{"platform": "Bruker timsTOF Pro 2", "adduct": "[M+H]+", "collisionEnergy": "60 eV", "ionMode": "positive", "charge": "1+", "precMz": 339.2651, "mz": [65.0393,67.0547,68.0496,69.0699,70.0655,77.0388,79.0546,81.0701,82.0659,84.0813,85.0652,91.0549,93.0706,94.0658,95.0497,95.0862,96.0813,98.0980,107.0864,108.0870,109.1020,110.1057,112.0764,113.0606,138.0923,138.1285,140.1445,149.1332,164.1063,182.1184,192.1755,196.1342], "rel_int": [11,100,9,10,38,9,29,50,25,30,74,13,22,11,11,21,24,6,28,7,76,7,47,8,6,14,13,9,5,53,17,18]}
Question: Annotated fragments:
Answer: 182.1184 C10H16NO2+; 112.0764 C6H10NO+; 109.1020 C8H13+; 85.0652 C5H9O+; 84.0813 C5H10N+; 81.0701 C6H9+; 70.0655 C4H8N+; 67.0547 C5H7+
Question: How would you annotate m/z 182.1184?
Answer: C10H16NO2+
Question: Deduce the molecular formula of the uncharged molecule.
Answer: C19H34N2O3
Question: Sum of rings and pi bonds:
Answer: 4
Question: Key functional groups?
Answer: amide; alcohol; tertiary amine; piperidine
Question: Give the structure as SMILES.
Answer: CC1CCC(O)(CN2CCC(NC(=O)C3CCOCC3)CC2)CC1
Question: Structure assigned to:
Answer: N-{1-[(1-hydroxy-4-methylcyclohexyl)methyl]piperidin-4-yl}oxane-4-carboxamide
